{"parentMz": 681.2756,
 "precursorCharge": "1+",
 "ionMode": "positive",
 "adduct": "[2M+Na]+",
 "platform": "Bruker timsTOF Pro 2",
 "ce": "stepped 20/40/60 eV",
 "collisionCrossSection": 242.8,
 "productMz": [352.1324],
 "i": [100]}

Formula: C19H20FNO3
